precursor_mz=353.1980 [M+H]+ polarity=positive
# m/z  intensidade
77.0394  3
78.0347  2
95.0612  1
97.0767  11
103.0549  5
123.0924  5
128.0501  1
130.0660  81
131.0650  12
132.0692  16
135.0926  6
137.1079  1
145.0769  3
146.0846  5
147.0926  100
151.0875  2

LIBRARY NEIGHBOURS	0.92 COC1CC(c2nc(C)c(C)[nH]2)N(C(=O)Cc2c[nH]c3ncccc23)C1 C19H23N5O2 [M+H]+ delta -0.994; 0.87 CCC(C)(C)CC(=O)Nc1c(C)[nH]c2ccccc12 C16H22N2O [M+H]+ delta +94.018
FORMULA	C20H24N4O2
RDBE	11
SMILES	COC1CC(c2nc(C)c(C)[nH]2)N(C(=O)Cc2c[nH]c3ccccc23)C1
INSTRUMENT	Bruker timsTOF Pro 2
COLLISION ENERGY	60 eV
CCS	184.0
